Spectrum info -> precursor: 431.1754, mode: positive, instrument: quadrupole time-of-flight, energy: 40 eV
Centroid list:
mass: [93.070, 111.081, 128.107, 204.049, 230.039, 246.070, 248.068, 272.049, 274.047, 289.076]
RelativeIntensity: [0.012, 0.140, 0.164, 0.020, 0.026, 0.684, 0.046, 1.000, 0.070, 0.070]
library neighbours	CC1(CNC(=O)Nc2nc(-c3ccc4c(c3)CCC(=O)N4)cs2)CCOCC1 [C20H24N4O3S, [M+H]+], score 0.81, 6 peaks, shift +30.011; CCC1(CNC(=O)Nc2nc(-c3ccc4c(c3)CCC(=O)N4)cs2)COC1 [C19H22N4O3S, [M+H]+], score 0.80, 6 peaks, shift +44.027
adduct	[M+H]+
candidate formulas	C22H27F4O2P (-0.8 ppm), C16H30O13 (-1.2 ppm), C21H26N4O4S (+1.5 ppm); 181 CHNOPSFCl formulas within 10 ppm
formula	C21H26N4O4S
name	1-[1-(4-methoxyoxan-4-yl)ethyl]-3-[4-(2-oxo-1,2,3,4-tetrahydroquinolin-6-yl)-1,3-thiazol-2-yl]urea
smiles	COC1(C(C)NC(=O)Nc2nc(-c3ccc4c(c3)CCC(=O)N4)cs2)CCOCC1
